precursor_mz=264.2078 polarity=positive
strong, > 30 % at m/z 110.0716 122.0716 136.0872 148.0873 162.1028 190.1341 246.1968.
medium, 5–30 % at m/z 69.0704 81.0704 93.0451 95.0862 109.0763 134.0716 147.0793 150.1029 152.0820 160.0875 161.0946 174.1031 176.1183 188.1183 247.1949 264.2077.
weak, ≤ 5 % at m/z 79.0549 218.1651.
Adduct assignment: [M+H]+. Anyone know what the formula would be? C15H25N3O. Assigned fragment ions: 246.1968 C15H24N3+; 162.1028 C9H12N3+; 148.0873 C8H10N3+; 122.0716 C6H8N3+; 110.0716 C5H8N3+. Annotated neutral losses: H2O (water) to 246.1968. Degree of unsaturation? 5. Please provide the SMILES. Cc1ccnc(N2CC(C(C)(C)C)CCC2CO)n1. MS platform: Bruker timsTOF Pro 2. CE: 40 eV. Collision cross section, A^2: 164.6.
